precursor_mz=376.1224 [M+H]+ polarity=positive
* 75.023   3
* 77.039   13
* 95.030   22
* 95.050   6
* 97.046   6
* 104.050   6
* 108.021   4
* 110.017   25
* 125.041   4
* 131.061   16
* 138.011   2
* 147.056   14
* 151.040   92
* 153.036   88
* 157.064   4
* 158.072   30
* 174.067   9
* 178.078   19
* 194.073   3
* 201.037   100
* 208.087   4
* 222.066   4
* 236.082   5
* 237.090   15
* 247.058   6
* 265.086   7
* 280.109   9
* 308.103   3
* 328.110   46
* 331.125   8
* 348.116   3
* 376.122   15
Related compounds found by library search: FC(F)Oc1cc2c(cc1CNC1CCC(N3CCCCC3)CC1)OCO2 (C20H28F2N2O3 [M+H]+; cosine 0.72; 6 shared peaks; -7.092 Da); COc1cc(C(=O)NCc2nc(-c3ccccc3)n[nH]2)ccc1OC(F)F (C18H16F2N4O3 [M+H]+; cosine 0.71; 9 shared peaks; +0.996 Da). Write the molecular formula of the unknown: C17H15F2N5O3. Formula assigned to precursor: C17H16F2N5O3+. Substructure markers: 77.039 = phenyl. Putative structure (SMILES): COc1ccc(C(=O)Nc2cc(-n3cnnn3)ccc2C)c(OC(F)F)c1. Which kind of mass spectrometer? Bruker timsTOF Pro 2. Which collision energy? 20/40/60 eV combined. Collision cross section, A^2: 192.3.
